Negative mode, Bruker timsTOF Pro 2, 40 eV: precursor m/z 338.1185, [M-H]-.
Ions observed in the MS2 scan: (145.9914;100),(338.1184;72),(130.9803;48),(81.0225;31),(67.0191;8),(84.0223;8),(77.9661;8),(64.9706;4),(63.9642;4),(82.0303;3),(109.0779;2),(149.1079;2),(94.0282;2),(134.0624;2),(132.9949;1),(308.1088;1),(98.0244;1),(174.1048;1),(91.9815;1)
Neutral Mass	339.1253
Precursor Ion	C15H20N3O4S-
Formula	C15H21N3O4S
Groups	sulfonamide; furan; pyrazole
Smiles	Cc1nn(C)c(C)c1C1OCCC1CNS(=O)(=O)c1ccco1
